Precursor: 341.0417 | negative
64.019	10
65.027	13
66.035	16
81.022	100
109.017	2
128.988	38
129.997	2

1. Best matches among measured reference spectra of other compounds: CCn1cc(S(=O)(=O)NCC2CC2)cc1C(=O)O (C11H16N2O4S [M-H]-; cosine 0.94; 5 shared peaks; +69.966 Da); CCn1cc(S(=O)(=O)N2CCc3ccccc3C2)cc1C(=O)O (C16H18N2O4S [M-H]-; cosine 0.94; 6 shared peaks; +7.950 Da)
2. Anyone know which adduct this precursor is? [M-H]-
3. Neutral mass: 342.0486
4. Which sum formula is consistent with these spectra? C14H12F2N2O4S
5. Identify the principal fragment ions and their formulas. 128.988 C4H3NO2S-; 81.022 C4H3NO-; 66.035 C4H4N-; 65.027 C4H3N-; 64.019 C4H2N-
6. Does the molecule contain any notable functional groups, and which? carboxylic acid, sulfonamide, benzene ring
7. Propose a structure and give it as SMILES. O=C(O)c1cc(S(=O)(=O)N2Cc3ccccc3C(F)(F)C2)c[nH]1
8. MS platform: Bruker timsTOF Pro 2
9. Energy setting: 60 eV
10. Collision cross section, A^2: 253.2
